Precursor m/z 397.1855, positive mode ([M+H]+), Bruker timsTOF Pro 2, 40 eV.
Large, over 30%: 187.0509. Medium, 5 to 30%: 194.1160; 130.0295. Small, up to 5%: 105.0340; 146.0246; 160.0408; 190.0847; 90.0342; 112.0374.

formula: C19H23F3N4O2
groups: amide; tertiary amine; benzene ring; piperidine; trifluoromethyl
smiles: Cc1nnc(-c2ccccc2C(=O)NCCC2CCN(CC(F)(F)F)CC2)o1
name: 2-(5-methyl-1,3,4-oxadiazol-2-yl)-N-{2-[1-(2,2,2-trifluoroethyl)piperidin-4-yl]ethyl}benzamide
